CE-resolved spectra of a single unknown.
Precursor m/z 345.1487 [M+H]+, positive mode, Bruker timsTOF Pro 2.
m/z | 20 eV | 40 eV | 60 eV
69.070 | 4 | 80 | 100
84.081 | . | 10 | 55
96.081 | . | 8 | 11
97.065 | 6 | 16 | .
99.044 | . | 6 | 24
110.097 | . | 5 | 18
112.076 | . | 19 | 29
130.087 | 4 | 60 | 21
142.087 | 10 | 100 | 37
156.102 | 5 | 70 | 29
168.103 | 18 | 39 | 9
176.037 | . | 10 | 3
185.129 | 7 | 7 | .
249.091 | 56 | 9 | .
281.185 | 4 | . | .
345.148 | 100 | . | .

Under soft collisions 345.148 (C15H25N2O5S+) leads; under hard collisions 69.070 (C5H9+) leads.
Fragments	249.091 C9H17N2O4S+; 130.087 C6H12NO2+; 112.076 C6H10NO+; 110.097 C7H12N+; 99.044 C5H7O2+; 97.065 C6H9O+; 96.081 C6H10N+; 84.081 C5H10N+
Formula	C15H24N2O5S
Smiles	C1CCC(C(=O)N2CC(S(=O)(=O)N3CCCC(C(=O)O)C3)C2)C1
